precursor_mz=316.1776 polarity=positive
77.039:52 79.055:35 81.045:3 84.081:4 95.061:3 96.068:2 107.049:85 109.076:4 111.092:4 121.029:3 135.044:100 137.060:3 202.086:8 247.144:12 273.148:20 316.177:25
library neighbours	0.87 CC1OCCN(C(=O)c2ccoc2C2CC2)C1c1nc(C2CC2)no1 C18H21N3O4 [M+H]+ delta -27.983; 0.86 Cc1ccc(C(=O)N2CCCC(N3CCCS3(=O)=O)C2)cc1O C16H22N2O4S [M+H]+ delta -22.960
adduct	[M+H]+
neutral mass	315.1695
formula	C16H21N5O2
fragments	135.044 C8H7O2+; 107.049 C7H7O+; 77.039 C6H5+
smiles	CN(C)C1CN(C(=O)c2ccoc2C2CC2)CC1n1ccnn1
instrument	Bruker timsTOF Pro 2
collision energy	stepped 20/40/60 eV
ccs	175.5
